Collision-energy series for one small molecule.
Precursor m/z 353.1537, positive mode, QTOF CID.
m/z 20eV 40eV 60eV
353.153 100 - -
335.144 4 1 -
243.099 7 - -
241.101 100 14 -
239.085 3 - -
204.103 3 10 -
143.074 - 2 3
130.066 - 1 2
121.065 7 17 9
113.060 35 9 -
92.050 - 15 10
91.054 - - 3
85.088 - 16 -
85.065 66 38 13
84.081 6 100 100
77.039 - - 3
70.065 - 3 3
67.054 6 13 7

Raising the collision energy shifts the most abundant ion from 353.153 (C17H25N2O4S+) to 84.081 (C5H10N+).
What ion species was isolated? [M+H]+. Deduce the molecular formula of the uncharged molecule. C17H24N2O4S. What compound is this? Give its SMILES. O=C(Nc1cccc(S(=O)(=O)N2CCCCC2)c1)C1CCOCC1.
